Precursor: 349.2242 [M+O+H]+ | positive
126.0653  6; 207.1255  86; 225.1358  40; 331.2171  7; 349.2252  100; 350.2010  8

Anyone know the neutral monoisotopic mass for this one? 332.2212. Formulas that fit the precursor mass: C18H28N4O2 (+2.4 ppm), C17H33ClN2O2 (-3.2 ppm), C18H36OS2 (+3.8 ppm), C13H28F4N4O (+6.3 ppm); 15 CHNOPSFCl formulas within 10 ppm. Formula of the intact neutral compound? C18H28N4O2. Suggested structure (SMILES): COC1CC(c2nnc3n2CCC3)N(C(=O)C2CCCCCC2)C1. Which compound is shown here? (2S,4R)-1-cycloheptanecarbonyl-4-methoxy-2-{5H,6H,7H-pyrrolo[2,1-c][1,2,4]triazol-3-yl}pyrrolidine. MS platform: Bruker timsTOF Pro 2. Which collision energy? 20 eV. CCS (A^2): 189.1.
